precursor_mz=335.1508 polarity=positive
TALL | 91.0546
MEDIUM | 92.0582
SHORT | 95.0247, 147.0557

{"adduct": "[M+H]+", "neutral_mass": "334.1430", "formula": "C19H18N4O2", "fragments": "91.0546 C7H7+", "diagnostic_ions": "91.0546 = benzyl/tropylium", "groups": "amide; benzene ring; pyrazole", "smiles": "CC(=O)Nc1cccc(NC(=O)c2cnn(Cc3ccccc3)c2)c1", "instrument": "Bruker timsTOF Pro 2", "collision_energy": "60 eV", "ccs": "177.8"}
